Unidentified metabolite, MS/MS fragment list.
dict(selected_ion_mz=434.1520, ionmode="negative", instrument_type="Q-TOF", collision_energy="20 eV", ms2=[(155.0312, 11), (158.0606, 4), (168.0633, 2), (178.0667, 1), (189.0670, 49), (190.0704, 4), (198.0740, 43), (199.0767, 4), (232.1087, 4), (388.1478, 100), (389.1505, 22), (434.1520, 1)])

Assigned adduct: [M+HCOO]-. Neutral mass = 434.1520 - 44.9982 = 389.1538 Da.
Formula: C20H21F2N3O3, -3.3 ppm, RDBE 11 (one of 102 candidates at 10 ppm).
So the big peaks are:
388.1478 C20H20F2N3O3-, loss of formic acid from the adduct (CH2O2)
198.0740 C10H10F2NO-, loss of C11H12N2O4
189.0670 C10H9N2O2-, loss of C11H13F2NO3
158.0606 C10H8NO-, loss of C11H14F2N2O4
155.0312 C8H5F2O-, loss of C13H17N3O4
It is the C20H21F2N3O3 compound drawn as CNC(=O)c1ccc(CNC(=O)N2CCOC(c3ccc(F)c(F)c3)C2)cc1.
Other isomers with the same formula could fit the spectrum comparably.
